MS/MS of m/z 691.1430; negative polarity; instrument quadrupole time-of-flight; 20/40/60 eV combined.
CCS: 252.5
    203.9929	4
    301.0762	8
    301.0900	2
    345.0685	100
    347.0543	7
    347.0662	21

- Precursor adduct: [2M-H]-
- What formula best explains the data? C14H19ClN2O4S
- RDB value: 6
